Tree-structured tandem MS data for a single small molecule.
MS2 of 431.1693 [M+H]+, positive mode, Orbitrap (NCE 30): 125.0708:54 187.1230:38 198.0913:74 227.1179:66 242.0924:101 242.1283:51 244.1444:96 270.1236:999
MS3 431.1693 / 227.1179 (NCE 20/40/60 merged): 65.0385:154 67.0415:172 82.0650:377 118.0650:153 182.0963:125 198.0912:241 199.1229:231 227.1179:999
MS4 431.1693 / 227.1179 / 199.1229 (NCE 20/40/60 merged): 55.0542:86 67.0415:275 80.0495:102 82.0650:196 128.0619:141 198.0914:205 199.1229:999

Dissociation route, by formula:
C22H22F3N4O2+, minus C8H7F3N2O gives C14H15N2O+, minus CO gives C13H15N2+
1. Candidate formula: C22H21F3N4O2
2. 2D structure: c1cccc(NC(=O)N2CCC3(CC2)N=C(c2cccc(C)c2)C(=O)N3)c1C(F)(F)F
